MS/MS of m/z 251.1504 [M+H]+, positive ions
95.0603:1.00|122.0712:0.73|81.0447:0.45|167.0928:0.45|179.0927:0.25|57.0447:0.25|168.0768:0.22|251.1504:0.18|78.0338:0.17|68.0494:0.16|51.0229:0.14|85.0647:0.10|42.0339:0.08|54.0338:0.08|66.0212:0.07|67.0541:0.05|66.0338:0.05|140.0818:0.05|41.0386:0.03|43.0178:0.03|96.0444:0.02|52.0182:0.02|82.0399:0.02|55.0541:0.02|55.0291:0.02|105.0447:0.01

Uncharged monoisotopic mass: 250.1430
Which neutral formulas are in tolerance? C12H18N4O2 (+0.6 ppm), C12H26OS2 (+2.5 ppm), C7H19ClN8 (+4.0 ppm); 4 CHNOPSFCl formulas within 5 ppm
Give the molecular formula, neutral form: C12H18N4O2
Top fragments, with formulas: 167.0928 C7H11N4O+, 122.0712 C6H8N3+, 95.0603 C5H7N2+
Key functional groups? amide, pyrimidine
Give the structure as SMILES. CNc1nc(C)cc(C(=O)NCC2CCCO2)n1
Give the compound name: 6-methyl-2-(methylamino)-N-[(oxolan-2-yl)methyl]pyrimidine-4-carboxamide
Which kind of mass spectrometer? Orbitrap ID-X, MSn scans merged into one pseudo-MS2
Collision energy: stepped or merged NCE 20/30/40/60
